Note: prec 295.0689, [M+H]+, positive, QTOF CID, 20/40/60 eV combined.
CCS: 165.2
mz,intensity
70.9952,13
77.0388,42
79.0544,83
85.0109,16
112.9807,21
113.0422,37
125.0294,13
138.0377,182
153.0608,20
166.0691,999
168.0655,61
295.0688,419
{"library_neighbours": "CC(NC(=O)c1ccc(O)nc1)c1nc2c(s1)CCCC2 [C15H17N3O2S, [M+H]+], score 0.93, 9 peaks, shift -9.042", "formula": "C12H14N4OS2", "smiles": "C(CNC(=O)c1cnsn1)c1nc2c(s1)CCCC2"}
